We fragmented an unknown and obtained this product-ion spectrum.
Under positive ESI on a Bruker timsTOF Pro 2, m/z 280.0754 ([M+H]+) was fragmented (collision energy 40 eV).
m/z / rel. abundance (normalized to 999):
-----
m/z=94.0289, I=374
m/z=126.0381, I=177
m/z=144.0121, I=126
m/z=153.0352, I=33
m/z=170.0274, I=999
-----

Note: [M+H]+ assumed; M = 280.0754 - 1.0073 = 279.0681 Da.
My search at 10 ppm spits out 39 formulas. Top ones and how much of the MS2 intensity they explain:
C12H13N3O3S +1.3 ppm, 100%
C12H11ClFN5 -2.1 ppm, 100%
C7H8F3N7O2 -3.7 ppm, 100%
C9H11F2N3O5 +5.2 ppm, 100%
Both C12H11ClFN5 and C12H13N3O3S rationalize the MS/MS pattern to the same extent, and the correct formula is C12H13N3O3S (+1.3 ppm, RDBE 8).
Interpretation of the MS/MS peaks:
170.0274 C7H8NO2S+, loss of C5H6N2O
144.0121 C5H6NO2S+, loss of C7H8N2O
126.0381 C6H8NS+, loss of C6H6N2O3
94.0289 C5H4NO+, loss of C7H10N2O2S
Substructures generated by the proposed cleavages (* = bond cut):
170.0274 *C(C)c1nc(C)c(C(=O)O)s1
144.0121 *c1nc(C)c(C(=O)O)s1
126.0381 *c1sc(C(*)C)nc1C
94.0289 *C(=O)c1ccc[nH]1
The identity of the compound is Cc1nc(C(C)NC(=O)c2ccc[nH]2)sc1C(=O)O, formula C12H13N3O3S.
